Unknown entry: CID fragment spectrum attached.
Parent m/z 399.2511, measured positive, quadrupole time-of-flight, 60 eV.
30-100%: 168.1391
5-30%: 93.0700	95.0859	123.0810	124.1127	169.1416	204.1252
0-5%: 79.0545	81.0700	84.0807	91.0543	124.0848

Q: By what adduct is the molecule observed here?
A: [M+H]+
Q: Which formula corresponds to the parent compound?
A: C21H30N6O2
Q: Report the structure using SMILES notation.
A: Cc1cc(C)nc(-n2nc(C)cc2NC(=O)CN2CCCC3(CCOCC3)C2)n1
